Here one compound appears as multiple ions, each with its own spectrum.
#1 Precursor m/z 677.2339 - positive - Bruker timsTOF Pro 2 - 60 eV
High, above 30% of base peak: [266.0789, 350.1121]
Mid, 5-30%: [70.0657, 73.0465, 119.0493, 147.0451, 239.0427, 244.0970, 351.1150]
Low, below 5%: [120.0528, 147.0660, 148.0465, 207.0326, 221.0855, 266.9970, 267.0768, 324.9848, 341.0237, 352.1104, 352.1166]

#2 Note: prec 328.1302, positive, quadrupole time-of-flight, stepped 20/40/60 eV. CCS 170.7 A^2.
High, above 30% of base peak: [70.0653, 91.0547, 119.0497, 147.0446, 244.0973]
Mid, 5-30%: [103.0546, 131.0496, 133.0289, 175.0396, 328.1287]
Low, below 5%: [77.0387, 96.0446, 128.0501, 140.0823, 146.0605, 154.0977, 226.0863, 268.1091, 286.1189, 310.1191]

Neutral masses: 327.1223 from 677.2339 as [2M+Na]+; 327.1229 from 328.1302 as [M+H]+.
{"formula": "C17H17N3O4", "fragments": "from the [2M+Na]+ precursor, 350.1121 C17H17N3NaO4+; 266.0789 C14H13NNaO3+; 244.0970 C14H14NO3+; 147.0451 C9H7O2+; 70.0657 C4H8N+", "smiles": "O1C(=O)c2ccccc2CC1C(=O)N1CCCC1c1noc(C)n1", "name": "3-[2-(5-methyl-1,2,4-oxadiazol-3-yl)pyrrolidine-1-carbonyl]-3,4-dihydro-1H-2-benzopyran-1-one"}
